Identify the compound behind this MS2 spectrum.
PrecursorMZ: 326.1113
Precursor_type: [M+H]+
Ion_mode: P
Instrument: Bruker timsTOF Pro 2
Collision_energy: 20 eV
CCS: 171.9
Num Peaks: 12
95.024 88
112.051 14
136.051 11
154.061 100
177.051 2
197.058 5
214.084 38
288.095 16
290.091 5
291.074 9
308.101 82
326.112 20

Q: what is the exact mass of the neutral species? 325.1038. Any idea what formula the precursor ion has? C15H15F3N3O2+. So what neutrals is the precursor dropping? H2O (water) to 308.101. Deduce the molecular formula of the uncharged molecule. C15H14F3N3O2. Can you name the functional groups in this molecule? amide; alcohol; benzene ring; pyrrolidine; pyrazole; trifluoromethyl. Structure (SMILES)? O=C(c1cc[nH]n1)N1CC(O)CC1c1ccc(C(F)(F)F)cc1.
